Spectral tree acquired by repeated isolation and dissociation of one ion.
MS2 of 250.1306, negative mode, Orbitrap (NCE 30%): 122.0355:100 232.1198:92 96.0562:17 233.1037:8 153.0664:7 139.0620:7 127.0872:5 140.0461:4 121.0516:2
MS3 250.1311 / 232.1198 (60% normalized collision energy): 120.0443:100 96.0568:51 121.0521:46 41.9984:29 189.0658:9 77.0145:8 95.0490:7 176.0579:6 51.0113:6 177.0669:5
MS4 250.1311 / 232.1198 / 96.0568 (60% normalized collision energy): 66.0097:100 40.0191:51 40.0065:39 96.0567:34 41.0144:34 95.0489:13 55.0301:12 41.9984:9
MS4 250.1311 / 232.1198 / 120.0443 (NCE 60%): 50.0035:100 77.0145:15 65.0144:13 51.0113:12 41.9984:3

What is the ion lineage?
C11H16N5O2-, minus H2O gives C11H14N5O-, minus C7H8N2O gives C4H6N3-
C11H16N5O2-, minus H2O gives C11H14N5O-, minus C6H10NO gives C5H4N4-
Anyone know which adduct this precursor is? [M-H]-
Give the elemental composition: C11H17N5O2
Give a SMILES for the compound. n1[nH]c(C)nc1CC(=O)N1CCCCC1C(N)=O
